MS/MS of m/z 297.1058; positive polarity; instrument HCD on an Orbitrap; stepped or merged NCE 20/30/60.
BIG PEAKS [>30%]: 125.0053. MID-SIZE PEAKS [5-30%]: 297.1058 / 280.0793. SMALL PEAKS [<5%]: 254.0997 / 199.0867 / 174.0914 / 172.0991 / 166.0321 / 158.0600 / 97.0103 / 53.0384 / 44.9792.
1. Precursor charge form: [M+H-H2O]+
2. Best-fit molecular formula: C17H18N2O2S
3. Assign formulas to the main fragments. 280.0793 C17H14NOS+, 125.0053 C6H5OS+, 97.0103 C5H5S+
4. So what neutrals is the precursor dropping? H3N (ammonia) to 280.0793
5. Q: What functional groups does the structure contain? amide; alcohol; benzene ring; indole; thiophene
6. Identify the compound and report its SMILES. Cc1csc(C(=O)NCC(O)c2cn(C)c3ccccc23)c1
